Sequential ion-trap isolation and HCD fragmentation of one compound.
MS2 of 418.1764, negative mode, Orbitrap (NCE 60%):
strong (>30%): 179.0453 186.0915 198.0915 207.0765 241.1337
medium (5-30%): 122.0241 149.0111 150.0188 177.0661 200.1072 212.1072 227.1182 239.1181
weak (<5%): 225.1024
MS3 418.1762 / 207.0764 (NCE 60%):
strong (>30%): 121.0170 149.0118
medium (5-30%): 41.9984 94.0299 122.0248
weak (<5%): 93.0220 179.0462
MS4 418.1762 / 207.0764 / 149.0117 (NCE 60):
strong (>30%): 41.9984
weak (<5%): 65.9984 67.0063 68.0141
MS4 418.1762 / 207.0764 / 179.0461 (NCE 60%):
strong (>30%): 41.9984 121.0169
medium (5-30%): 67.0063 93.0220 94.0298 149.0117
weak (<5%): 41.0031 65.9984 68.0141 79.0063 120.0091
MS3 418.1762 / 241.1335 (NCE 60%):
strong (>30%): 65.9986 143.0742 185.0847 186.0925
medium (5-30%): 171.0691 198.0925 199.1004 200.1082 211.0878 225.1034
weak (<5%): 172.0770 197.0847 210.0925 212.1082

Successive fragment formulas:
C24H24N3O4-, minus C14H13NO gives C10H11N2O3-, minus C3H8N gives C7H3NO3-
C24H24N3O4-, minus C14H13NO gives C10H11N2O3-, minus C2H4 gives C8H7N2O3-
C24H24N3O4-, minus C9H7NO3 gives C15H17N2O-
adduct	[M-H]-
formula	C24H25N3O4
smiles	O1CCOc2cc(NC(=O)CN3CCc4[nH]c5c(C)cc(C)cc5c(=O)c4C3)ccc21
